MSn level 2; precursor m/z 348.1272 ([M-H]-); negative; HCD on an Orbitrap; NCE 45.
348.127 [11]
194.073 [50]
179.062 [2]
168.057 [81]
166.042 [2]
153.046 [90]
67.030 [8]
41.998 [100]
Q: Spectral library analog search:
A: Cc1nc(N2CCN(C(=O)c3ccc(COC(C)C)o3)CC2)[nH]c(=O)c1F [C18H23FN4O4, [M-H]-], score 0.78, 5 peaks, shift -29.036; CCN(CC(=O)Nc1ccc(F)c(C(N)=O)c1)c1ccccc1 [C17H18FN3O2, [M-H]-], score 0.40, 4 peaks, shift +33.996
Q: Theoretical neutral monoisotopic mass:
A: 349.1350
Q: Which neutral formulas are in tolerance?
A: C11H18ClF2N9 (+0.9 ppm), C16H17F2N5O2 (-1.6 ppm), C11H26ClFN3O4P (+3.2 ppm); 34 CHNOPSFCl formulas within 5 ppm
Q: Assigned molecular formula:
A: C16H17F2N5O2
Q: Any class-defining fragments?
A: 41.998 = cyanate
Q: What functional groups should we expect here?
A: amide; pyridine; piperazine; pyrimidine; aryl fluoride
Q: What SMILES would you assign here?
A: Cc1cc(C(=O)N2CCN(c3nc(C)c(F)c(=O)[nH]3)CC2)ncc1F
